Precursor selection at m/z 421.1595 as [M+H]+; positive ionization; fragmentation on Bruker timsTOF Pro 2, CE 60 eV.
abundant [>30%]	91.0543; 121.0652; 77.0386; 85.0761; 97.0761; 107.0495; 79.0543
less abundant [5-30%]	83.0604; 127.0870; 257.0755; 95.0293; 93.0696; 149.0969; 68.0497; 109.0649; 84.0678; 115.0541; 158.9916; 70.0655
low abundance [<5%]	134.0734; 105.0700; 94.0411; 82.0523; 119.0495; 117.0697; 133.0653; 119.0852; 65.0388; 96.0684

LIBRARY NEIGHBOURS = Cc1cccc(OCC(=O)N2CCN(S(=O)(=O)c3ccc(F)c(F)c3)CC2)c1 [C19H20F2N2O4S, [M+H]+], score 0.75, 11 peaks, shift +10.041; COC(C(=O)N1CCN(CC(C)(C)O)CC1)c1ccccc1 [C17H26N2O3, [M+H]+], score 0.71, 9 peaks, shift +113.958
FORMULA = C21H25FN2O4S
FRAGMENTS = 121.0652 C8H9O+; 97.0761 C5H9N2+; 91.0543 C7H7+; 85.0761 C4H9N2+; 77.0386 C6H5+
DIAGNOSTIC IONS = 91.0543 = benzyl/tropylium; 77.0386 = phenyl
SMILES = CC(C)c1ccccc1OCC(=O)N1CCN(S(=O)(=O)c2ccc(F)cc2)CC1
